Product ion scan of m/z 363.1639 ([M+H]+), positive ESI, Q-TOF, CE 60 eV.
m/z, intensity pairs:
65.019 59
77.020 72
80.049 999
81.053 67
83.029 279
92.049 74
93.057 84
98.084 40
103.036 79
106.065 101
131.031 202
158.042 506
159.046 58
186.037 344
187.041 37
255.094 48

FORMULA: C18H20F2N4O2
GROUPS: amide, tertiary amine, pyridine, piperazine
SMILES: O=C(c1ccnc(OCC(F)F)c1)N1CCN(Cc2ccncc2)CC1
